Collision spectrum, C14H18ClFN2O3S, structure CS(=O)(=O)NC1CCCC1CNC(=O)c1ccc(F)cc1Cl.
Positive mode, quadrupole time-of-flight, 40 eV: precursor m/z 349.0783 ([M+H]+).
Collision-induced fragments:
128.9909	6
156.9856	100
174.0130	3
